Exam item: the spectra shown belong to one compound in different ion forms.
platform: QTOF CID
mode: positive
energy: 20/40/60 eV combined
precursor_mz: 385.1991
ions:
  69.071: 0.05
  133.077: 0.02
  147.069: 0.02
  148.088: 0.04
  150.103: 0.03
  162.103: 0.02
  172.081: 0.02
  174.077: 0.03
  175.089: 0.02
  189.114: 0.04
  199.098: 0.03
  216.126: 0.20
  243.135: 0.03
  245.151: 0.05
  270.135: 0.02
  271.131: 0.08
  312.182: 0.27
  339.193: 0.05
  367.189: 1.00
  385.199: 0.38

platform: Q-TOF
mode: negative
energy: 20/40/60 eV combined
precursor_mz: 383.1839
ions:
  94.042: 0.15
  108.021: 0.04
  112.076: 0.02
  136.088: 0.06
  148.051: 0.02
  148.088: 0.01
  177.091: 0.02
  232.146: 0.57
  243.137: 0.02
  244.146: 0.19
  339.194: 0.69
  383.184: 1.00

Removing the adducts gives 384.1918 from 385.1991 as [M+H]+; 384.1912 from 383.1839 as [M-H]-.
formula: C19H24N6O3
fragments: from the [M+H]+ precursor, 367.189 C19H23N6O2+, 271.131 C13H15N6O+, 245.151 C12H17N6+, 216.126 C11H14N5+, 69.071 C5H9+
name: 5-[3-(4-cyclopentaneamido-1H-pyrazol-3-yl)piperidin-1-yl]pyrazine-2-carboxylic acid
smiles: C1C(c2n[nH]cc2NC(=O)C2CCCC2)CCCN1c1cnc(C(=O)O)cn1
